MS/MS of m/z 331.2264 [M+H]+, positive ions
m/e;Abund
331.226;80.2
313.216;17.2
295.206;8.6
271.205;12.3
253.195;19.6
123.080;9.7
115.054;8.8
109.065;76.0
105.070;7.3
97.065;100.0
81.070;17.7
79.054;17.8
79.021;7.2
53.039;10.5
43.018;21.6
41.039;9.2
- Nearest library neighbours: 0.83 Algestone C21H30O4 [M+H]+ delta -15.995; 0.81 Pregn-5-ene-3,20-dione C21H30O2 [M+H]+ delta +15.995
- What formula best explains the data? C21H30O3
- Annotated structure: CC(=O)C1(O)CCC2C3CCC4=CC(=O)CCC4(C)C3CCC21C
- Identified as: hydroxyprogesterone
- In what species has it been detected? Homo sapiens
- Which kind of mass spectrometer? Orbitrap ID-X, MSn scans merged into one pseudo-MS2
- Which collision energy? merged NCE 20/30/40/60
